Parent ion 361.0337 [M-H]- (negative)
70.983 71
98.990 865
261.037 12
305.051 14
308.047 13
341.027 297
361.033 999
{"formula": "C16H12ClFN4OS", "fragments": "341.027 C16H10ClN4OS-", "smiles": "O=C(Nc1cc(Cl)ccc1F)c1ccc(CSc2nnc[nH]2)cc1", "instrument": "Bruker timsTOF Pro 2", "collision_energy": "stepped 20/40/60 eV", "ccs": "185.9"}
